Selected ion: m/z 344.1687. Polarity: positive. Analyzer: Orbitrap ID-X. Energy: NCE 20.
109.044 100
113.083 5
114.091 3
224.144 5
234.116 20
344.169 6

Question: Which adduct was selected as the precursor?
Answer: [M+H]+
Question: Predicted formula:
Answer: C17H26FNO3S
Question: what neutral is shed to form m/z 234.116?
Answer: C7H7F
Question: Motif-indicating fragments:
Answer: 109.044 = fluorobenzyl
Question: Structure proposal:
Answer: CCCCS(=O)(=O)N1CCC(COCc2ccc(F)cc2)CC1
